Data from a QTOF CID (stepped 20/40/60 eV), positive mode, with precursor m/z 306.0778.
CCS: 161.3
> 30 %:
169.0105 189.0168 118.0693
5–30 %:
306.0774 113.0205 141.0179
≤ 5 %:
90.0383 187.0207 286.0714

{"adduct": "[M+H]+", "fragments": "118.0693 C5H12NS+", "formula": "C13H14F3NO2S", "rdbe": "6", "smiles": "O=C(c1cccc(C(F)(F)F)c1O)N1CCCSCC1"}
